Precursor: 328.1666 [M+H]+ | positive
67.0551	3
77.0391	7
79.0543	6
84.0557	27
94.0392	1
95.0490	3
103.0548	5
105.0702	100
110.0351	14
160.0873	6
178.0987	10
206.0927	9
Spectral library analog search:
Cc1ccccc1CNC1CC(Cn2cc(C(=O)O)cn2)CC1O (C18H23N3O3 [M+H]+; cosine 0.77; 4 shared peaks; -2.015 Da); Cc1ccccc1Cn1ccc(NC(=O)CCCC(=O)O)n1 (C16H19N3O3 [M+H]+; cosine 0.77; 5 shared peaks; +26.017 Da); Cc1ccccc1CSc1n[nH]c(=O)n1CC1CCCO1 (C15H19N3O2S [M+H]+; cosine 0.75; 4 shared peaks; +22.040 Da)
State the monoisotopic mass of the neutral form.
327.1583
Formula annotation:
C18H21N3O3
Precursor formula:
C18H22N3O3+
Assigned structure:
CC(c1ccccc1)n1ccc(NC(=O)C2(C(=O)O)CCCC2)n1
Instrument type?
Bruker timsTOF Pro 2
CE:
40 eV
CCS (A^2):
179.3
